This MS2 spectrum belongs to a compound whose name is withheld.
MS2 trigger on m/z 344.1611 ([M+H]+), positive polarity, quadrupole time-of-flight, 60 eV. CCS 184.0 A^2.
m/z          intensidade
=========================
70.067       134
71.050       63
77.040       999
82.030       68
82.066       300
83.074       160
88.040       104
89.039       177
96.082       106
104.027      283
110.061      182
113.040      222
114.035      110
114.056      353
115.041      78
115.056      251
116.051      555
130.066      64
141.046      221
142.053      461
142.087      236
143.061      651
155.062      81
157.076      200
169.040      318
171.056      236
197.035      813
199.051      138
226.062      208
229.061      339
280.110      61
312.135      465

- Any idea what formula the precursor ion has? C18H22N3O4+
- Identify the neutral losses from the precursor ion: CH4O (methanol) to 312.135
- Class-specific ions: 77.040 = phenyl
- Neutral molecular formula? C18H21N3O4
- DBE: 10
- Functional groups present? ester; amide; methoxy; benzene ring; piperidine; pyrazole
- Name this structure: methyl 5-(4-methoxypiperidine-1-carbonyl)-1-phenyl-1H-pyrazole-3-carboxylate
- Tentative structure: COC(=O)c1cc(C(=O)N2CCC(OC)CC2)n(-c2ccccc2)n1
